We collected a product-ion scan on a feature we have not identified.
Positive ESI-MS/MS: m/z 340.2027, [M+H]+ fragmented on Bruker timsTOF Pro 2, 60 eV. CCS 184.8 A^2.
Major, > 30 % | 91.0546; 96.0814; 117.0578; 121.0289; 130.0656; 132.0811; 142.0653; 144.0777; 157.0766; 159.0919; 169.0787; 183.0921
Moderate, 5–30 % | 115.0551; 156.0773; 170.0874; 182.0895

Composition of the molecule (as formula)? C20H25N3O2
Enter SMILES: Cc1ccccc1-n1nccc1C1OCCC1C(=O)NC(C)C1CC1
